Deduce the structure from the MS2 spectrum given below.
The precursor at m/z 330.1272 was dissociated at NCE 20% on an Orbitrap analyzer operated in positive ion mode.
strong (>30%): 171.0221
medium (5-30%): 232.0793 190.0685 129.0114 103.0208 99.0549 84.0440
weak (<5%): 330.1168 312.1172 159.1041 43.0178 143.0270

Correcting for [M+H]+, the parent compound comes out at 330.1272 - 1.0073 = 329.1199 Da.
How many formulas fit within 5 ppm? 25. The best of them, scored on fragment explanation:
C8H21FN7O2PS 0.0 ppm, 100%
C17H19N3O2S +0.4 ppm, 100%
C9H21ClFN7OS -0.5 ppm, 100%
C12H20ClN7S +3.0 ppm, 75%
C14H20FN3O3S -3.1 ppm, 100%
Candidate C17H19N3O2S preferred (+0.4 ppm, RDBE 10); candidates such as C14H20FN3O3S achieve the same coverage only with more heteroatom kinds.
Fragments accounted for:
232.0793 C13H14NOS+, loss of C4H6N2O
190.0685 C11H12NS+, loss of C6H8N2O2
171.0221 C6H7N2O2S+, loss of C11H13N
129.0114 C4H5N2OS+, loss of C13H15NO
99.0549 C4H7N2O+, loss of C13H13NOS
Assign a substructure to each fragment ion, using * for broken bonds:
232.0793 *C(=O)CSc1cn(CCC)c2ccccc12
190.0685 *Sc1cn(CCC)c2ccccc12
171.0221 *SCC(=O)Nc1cc(C)on1
99.0549 *Nc1cc(C)on1
Formula C17H19N3O2S - structure c1c(NC(=O)CSc2cn(CCC)c3ccccc23)noc1C.
